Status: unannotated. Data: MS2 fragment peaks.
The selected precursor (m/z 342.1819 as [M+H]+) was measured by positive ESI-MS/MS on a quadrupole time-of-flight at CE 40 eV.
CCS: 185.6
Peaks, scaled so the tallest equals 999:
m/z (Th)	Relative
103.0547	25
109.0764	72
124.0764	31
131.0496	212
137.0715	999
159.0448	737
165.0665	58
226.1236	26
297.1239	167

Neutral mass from [M+H]+: 342.1819 - 1.0073 = 341.1746 Da.
Against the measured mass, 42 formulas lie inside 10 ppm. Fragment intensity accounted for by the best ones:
C19H23N3O3 +2.0 ppm, 100%
C14H24ClN7O +4.5 ppm, 98%
C13H24N7O2P +5.0 ppm, 100%
Equal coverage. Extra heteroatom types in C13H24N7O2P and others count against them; C19H23N3O3 stands (+2.0 ppm, RDBE 10).
Taking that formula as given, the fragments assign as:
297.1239 C17H17N2O3+, loss of dimethylamine or ethylamine (C2H7N)
159.0448 C10H7O2+, loss of C9H17N3O
137.0715 C7H9N2O+, loss of C12H15NO2
131.0496 C9H7O+, loss of C10H17N3O2
109.0764 C6H9N2+, loss of C13H15NO3
Parts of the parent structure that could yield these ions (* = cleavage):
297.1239 *Cc1c(C(=O)N2CCCC3C(=O)NCC32)oc2ccccc12
159.0448 *Cc1c(C(*)=O)oc2ccccc12
137.0715 *N1CCCC2C(=O)NCC21
131.0496 *Cc1c(*)oc2ccccc12
The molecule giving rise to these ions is CN(C)Cc1c(C(=O)N2CCCC3C(=O)NCC32)oc2ccccc12 (C19H23N3O3).
